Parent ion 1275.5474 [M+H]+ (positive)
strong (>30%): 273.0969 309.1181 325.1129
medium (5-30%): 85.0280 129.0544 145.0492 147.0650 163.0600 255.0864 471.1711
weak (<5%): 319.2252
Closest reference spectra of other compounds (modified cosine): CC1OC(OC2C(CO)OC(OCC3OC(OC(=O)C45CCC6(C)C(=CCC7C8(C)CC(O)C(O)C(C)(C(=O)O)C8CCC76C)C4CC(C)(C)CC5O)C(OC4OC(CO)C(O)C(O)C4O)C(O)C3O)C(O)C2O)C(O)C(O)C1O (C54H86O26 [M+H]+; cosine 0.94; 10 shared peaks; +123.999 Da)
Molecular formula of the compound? C56H90O32
Annotate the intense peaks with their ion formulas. 471.1711 C18H31O14+; 147.0650 C6H11O4+; 145.0492 C6H9O4+; 129.0544 C6H9O3+; 85.0280 C4H5O2+
Note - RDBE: 12
Annotation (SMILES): C1(OC2C(OC(=O)C3(C)CCCC4(C)C5CCC6(OC7OC(CO)C(O)C(OC8OC(CO)C(O)C(O)C8O)C7OC7OC(CO)C(O)C(O)C7O)CC5(CCC34)CC6=C)OC(CO)C(O)C2OC2OC(CO)C(O)C(O)C2O)OC(C)C(O)C(O)C1O
Assigned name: Rebaudioside n
Which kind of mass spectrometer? Orbitrap ID-X
Collision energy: NCE 15%
